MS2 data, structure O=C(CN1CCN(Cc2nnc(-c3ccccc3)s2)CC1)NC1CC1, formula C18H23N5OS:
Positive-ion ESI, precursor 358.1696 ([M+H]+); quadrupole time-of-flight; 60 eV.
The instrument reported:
```
111.0925[52] C6H11N2+;
98.0849[100] C5H10N2+;
97.0770[26] C5H9N2+;
96.0687[3] C5H8N2+;
84.0818[3] C5H10N+;
83.0622[21] C4H7N2+;
82.0660[10] C5H8N+;
70.0664[3] C4H8N+
```
